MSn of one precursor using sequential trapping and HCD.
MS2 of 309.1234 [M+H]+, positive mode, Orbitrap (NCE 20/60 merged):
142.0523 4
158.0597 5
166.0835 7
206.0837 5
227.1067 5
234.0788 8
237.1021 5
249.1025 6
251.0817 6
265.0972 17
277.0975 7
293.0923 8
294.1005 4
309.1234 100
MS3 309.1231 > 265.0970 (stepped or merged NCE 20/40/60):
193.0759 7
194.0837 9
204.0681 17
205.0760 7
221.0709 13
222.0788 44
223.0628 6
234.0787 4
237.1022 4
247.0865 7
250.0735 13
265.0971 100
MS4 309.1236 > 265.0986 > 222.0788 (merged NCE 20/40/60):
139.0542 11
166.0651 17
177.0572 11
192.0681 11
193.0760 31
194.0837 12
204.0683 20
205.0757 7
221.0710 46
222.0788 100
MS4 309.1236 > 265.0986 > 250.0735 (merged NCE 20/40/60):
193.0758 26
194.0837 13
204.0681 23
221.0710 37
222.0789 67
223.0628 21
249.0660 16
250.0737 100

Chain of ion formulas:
C18H17N2O3+ -(C2H4O)-> C16H13N2O2+ -(C2H3O)-> C14H10N2O+
C18H17N2O3+ -(C2H4O)-> C16H13N2O2+ -(CH3)-> C15H10N2O2+
{"formula": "C18H16N2O3", "smiles": "COc1ccc(-c2cncnc2-c2ccc(OC)cc2O)cc1"}
